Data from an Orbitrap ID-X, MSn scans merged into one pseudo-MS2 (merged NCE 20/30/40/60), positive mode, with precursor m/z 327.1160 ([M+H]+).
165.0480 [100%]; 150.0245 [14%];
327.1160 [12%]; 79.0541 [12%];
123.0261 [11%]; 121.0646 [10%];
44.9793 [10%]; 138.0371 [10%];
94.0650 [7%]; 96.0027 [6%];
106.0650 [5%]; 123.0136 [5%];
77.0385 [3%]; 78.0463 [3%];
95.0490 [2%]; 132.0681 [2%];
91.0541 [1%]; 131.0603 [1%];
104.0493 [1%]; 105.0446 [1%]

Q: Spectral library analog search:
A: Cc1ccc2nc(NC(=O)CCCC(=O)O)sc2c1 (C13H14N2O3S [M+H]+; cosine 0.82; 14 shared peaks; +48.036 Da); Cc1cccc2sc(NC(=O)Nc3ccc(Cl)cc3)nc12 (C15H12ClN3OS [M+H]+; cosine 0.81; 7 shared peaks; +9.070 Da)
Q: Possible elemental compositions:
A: C18H18N2O2S (-0.5 ppm), C13H21F2O5P (-2.3 ppm), C14H21ClF2O4 (-2.8 ppm); 32 CHNOPSFCl formulas within 5 ppm
Q: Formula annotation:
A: C18H18N2O2S
Q: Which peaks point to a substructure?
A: 121.0646 = methoxybenzyl; 77.0385 = phenyl
Q: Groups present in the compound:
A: amide; methoxy; benzene ring; thiazole
Q: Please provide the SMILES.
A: COc1ccc(CCC(=O)Nc2nc3ccc(C)cc3s2)cc1
Q: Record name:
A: 3-(4-methoxyphenyl)-N-(6-methyl-1,3-benzothiazol-2-yl)propanamide
